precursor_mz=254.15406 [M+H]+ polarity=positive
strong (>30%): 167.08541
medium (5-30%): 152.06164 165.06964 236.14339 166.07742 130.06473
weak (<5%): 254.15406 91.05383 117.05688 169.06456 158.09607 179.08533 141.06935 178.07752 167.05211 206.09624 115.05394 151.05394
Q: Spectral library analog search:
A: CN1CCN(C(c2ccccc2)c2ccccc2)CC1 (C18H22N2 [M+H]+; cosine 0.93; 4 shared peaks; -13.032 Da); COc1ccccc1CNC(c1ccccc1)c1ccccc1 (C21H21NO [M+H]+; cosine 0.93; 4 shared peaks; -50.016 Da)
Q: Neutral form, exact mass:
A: 253.1467
Q: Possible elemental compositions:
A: C17H19NO (+0.5 ppm), C9H21ClFN5 (-0.7 ppm), C7H17F2N7O (+2.0 ppm), C9H23N3O3S (+3.0 ppm), C14H20FNO2 (-4.0 ppm)
Q: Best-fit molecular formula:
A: C17H19NO
Q: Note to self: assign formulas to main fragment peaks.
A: 236.14339 C17H18N+; 167.08541 C13H11+; 166.07742 C13H10+; 165.06964 C13H9+; 130.06473 C9H8N+
Q: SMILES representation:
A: CC1C(O)CN1C(c1ccccc1)c1ccccc1
Q: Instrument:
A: Orbitrap ID-X
Q: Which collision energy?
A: NCE 15/20/60 merged
